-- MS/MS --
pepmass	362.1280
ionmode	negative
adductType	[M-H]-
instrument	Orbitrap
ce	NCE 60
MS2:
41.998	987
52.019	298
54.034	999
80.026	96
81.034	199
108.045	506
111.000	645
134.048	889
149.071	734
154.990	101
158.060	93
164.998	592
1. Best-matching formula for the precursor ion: C18H21ClN3O3-
2. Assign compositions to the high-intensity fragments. 164.998 C8H4ClNO-; 158.060 C10H8NO-; 149.071 C8H9N2O-; 111.000 C6H4Cl-; 54.034 C3H4N-; 52.019 C3H2N-; 41.998 CNO-
3. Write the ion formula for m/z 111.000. C6H4Cl-
4. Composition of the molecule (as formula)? C18H22ClN3O3
5. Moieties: carboxylic acid; amide; benzene ring; pyrazole; aryl chloride
6. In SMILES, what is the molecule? CCC(NC(=O)Cc1c(C)nn(C)c1C)(C(=O)O)c1ccc(Cl)cc1
